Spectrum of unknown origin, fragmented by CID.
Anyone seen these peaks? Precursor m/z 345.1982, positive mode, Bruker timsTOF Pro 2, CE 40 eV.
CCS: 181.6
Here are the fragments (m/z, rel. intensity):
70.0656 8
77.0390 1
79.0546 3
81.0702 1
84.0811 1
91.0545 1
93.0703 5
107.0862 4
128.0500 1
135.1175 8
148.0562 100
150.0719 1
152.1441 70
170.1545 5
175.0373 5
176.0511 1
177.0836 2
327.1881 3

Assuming [M+H]+, subtracting the adduct gives 345.1982 - 1.0073 = 344.1909 Da for the neutral.
Accurate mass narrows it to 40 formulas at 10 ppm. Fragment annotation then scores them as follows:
C20H25FN2O2 +2.7 ppm, 98%
C13H22F2N8O +7.1 ppm, 95%
C15H28N4O3S +7.9 ppm, 95%
Final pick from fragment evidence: C20H25FN2O2, at +2.7 ppm, RDBE 9.
Given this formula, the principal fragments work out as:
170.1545 C10H20NO+, loss of C10H6FNO
152.1441 C10H18N+, loss of C10H8FNO2
148.0562 C9H7FN+, loss of C11H19NO2
93.0703 C7H9+, loss of C13H17FN2O2
70.0656 C4H8N+, loss of C16H18FNO2; pyrrolinium (proline/pyrrolidine immonium)
Observed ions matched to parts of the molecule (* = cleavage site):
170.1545 *N1CCCC1C1CCCCC1O
152.1441 *C1CCCCC1C1CCCN1*
148.0562 *Cc1c[nH]c2cc(F)ccc12
70.0656 *C1CCCN1*
Best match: O=C(Cc1c[nH]c2cc(F)ccc12)N1CCCC1C1CCCCC1O [C20H25FN2O2]
